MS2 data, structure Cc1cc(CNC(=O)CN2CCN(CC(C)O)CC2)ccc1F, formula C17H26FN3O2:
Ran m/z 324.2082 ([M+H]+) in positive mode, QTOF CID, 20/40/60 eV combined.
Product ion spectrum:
"324.209","100" C17H27FN3O2+
"157.134","49" C8H17N2O+
"98.084","28" C5H10N2+
"123.061","22" C8H8F+
"97.076","10" C5H9N2+
"114.092","10" C6H12NO+
"70.065","6" C4H8N+
"100.076","5" C5H10NO+
CCS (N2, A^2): 180.1
